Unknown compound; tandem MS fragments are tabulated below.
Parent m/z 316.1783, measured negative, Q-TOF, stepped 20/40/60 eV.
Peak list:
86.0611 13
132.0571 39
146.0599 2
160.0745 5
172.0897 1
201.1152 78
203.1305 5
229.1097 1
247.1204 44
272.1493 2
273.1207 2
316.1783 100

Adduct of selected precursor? [M-H]-. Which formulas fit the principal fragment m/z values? 201.1152 C11H13N4-; 132.0571 C7H6N3-; 86.0611 C4H8NO-. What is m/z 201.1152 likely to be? C11H13N4-. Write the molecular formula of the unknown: C16H23N5O2. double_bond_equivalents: 8. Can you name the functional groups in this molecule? amide, aniline nitrogen, pyridine, morpholine, pyrazole. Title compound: 3-methyl-2-({1-methyl-1H-pyrazolo[3,4-b]pyridin-4-yl}amino)-1-(morpholin-4-yl)butan-1-one. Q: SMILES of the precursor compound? C(C)(C)C(Nc1ccnc2c1cnn2C)C(=O)N1CCOCC1.
